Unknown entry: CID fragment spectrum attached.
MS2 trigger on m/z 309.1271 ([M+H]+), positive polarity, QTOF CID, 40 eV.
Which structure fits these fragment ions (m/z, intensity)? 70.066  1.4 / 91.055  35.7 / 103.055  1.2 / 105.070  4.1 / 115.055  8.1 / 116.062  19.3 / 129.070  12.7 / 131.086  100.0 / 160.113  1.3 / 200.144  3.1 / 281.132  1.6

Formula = C15H20N2O3S
Smiles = Cc1cccc(C2(C(=O)N3CCC(S(N)(=O)=O)C3)CC2)c1
Name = 1-[1-(3-methylphenyl)cyclopropanecarbonyl]pyrrolidine-3-sulfonamide
